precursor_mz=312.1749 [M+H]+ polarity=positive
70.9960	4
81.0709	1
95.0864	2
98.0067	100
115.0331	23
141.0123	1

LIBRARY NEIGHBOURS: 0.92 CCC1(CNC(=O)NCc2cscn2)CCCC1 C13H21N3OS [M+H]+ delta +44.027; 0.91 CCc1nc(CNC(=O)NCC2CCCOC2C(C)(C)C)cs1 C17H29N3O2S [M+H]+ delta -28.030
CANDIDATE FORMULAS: C15H25N3O2S (+2.8 ppm), C13H27FNO4P (+4.7 ppm), C12H23F2N3O4 (+6.3 ppm); 24 CHNOPSFCl formulas within 10 ppm
FORMULA: C15H25N3O2S
SMILES: CCC(CC)C1CC(NC(=O)NCc2cscn2)CCO1
INSTRUMENT: Bruker timsTOF Pro 2
COLLISION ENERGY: 40 eV
CCS: 182.0
